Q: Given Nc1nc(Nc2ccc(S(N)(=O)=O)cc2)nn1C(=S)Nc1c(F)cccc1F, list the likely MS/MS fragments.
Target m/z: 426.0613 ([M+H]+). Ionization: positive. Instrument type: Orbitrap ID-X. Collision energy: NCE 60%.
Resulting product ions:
<pre>
(58.0398,2)
(105.0445,3)
(118.0524,3)
(132.0555,46)
(133.0635,6)
(157.0509,3) "C8H5N4+"
(174.0776,68) "C8H8N5+"
(175.0854,100)
(190.0726,15)
(255.0670,4)
</pre>
